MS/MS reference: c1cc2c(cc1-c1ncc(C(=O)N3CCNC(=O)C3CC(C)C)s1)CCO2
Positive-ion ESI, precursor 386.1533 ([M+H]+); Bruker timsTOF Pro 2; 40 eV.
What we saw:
>30%: m/z 230.0275	273.0704	202.0331
5-30%: m/z 386.1542	204.0483
<5%: m/z 358.1592	146.0607	232.0439
CCS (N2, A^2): 198.8
